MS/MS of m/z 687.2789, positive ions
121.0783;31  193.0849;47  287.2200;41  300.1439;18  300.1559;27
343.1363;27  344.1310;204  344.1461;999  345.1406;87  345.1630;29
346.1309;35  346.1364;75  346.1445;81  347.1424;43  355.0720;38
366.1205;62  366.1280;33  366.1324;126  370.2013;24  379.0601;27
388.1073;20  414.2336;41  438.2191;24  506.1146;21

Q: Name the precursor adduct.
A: [2M+H]+
Q: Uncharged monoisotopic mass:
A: 343.1354
Q: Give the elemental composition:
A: C18H21N3O2S
Q: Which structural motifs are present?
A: carboxylic acid; tertiary amine; pyridine; piperidine; thiazole
Q: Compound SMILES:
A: O=C(O)c1cccnc1CN1CCC(c2nc3c(s2)CCC3)CC1
Q: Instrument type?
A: Bruker timsTOF Pro 2
Q: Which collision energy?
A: stepped 20/40/60 eV
